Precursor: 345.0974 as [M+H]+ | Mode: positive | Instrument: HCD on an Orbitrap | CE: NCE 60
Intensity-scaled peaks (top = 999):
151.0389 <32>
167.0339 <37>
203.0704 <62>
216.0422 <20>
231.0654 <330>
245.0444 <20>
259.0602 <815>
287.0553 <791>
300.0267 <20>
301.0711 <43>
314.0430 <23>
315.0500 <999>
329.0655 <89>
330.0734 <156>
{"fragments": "330.0734 C17H14O7+, 315.0500 C16H11O7+, 287.0553 C15H11O6+", "formula": "C18H16O7", "class": "Phenylpropanoids and polyketides / Flavonoids", "np_class": "Shikimates and Phenylpropanoids > Flavonoids", "smiles": "COc1cc(O)c2c(=O)c(OC)c(-c3ccc(OC)c(O)c3)oc2c1", "name": "Ayanin"}
